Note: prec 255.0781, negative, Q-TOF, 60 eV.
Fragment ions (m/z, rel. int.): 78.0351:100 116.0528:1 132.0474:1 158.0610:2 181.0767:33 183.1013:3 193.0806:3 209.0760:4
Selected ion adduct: [M-H]-. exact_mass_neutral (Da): 256.0848. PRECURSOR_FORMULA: C14H11N2O3-. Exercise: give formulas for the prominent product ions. 209.0760 C13H9N2O-; 193.0806 C13H9N2-; 78.0351 C5H4N-. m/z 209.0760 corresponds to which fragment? C13H9N2O-. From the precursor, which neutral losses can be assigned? CH2O2 (formic acid (or H2O + CO)) to 209.0760. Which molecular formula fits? C14H12N2O3. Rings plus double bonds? 10. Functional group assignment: carboxylic acid, amide, benzene ring, pyridine. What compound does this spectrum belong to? 3-methyl-2-(pyridine-4-amido)benzoic acid. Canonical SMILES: c1(NC(=O)c2ccncc2)c(C)cccc1C(=O)O.
